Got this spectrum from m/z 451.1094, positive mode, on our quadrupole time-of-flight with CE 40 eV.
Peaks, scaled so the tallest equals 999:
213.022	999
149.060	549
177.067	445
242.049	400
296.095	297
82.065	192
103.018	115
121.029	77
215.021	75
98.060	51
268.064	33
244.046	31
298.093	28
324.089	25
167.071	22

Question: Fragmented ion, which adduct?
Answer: [M+H]+
Question: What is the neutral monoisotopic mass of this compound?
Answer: 450.1016
Question: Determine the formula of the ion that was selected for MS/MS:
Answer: C21H24ClN2O5S+
Question: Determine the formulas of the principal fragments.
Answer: 242.049 C10H12NO4S+, 213.022 C9H9O4S+, 149.060 C9H9O2+
Question: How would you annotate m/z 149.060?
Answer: C9H9O2+
Question: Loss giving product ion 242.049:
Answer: C11H12ClNO
Question: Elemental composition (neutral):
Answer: C21H23ClN2O5S
Question: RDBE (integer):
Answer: 11
Question: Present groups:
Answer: ester, amide, sulfonamide, benzene ring, piperidine, aryl chloride
Question: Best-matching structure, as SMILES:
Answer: CCOC(=O)c1ccc(S(=O)(=O)N2CCC(C(=O)Nc3ccc(Cl)cc3)CC2)cc1
